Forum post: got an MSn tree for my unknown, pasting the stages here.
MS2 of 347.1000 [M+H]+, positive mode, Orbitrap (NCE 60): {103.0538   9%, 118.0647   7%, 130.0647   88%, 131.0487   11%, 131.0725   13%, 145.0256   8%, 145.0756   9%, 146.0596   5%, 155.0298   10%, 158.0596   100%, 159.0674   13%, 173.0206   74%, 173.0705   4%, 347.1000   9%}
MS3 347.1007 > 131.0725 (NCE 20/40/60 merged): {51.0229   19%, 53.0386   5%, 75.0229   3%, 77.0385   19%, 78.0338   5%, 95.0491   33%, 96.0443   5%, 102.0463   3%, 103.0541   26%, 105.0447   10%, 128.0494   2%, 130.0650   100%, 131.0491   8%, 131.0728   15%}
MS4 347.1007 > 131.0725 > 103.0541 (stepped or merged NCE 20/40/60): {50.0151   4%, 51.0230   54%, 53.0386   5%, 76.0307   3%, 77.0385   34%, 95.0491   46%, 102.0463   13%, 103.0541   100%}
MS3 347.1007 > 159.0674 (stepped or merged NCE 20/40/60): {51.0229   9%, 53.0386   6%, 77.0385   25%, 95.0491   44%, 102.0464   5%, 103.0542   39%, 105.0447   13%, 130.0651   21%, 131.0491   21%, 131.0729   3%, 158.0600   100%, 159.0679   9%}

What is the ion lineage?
C18H14F3N2O2+ -(C9H5F3NO2)-> C9H9N+ -(CH2N)-> C8H7+
C18H14F3N2O2+ -(C8H5F3NO)-> C10H9NO+
1. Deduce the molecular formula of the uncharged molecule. C18H13F3N2O2
2. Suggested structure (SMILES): c1(-c2ccco2)ccc(CNC(=O)c2cccc(C(F)(F)F)c2)cn1
